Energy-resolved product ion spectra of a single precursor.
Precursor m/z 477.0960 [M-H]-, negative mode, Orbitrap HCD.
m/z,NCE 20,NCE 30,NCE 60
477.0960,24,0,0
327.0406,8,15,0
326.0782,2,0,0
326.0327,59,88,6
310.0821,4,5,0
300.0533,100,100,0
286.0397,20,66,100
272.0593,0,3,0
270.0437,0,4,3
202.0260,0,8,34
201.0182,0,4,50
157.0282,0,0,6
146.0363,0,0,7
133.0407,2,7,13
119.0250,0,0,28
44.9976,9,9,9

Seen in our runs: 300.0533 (C15H11ClN3O2-) tops the low-energy scan, 286.0397 (C14H9ClN3O2-) tops the high-energy scan.
Q: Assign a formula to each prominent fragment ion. 326.0327 C16H9ClN3O3-, 300.0533 C15H11ClN3O2-, 286.0397 C14H9ClN3O2-, 202.0260 C9H4N3O3-. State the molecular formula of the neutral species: C24H19ClN4O5. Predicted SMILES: O=C(Cn1c(=O)n(Cc2ccc(Cl)cc2)c(=O)c2ncccc21)Nc1ccc2c(c1)OCCO2.
